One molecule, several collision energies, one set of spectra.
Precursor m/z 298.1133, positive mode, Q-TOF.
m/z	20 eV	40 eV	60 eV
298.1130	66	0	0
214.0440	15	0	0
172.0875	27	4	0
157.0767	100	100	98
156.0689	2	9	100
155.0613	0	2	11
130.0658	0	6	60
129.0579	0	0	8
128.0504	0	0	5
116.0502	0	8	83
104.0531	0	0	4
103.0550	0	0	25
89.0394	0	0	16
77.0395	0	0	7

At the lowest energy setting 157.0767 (C10H9N2+) is the base peak; at the highest, 156.0689 (C10H8N2+) is.
Adduct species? [M+H]+
What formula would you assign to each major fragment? 214.0440 C11H8N3S+, 172.0875 C10H10N3+, 157.0767 C10H9N2+, 156.0689 C10H8N2+, 155.0613 C10H7N2+, 89.0394 C7H5+
What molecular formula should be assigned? C15H15N5S
Propose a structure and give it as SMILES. c1ccc(-c2ncc[nH]2)c(CNc2nc(C3CC3)ns2)c1
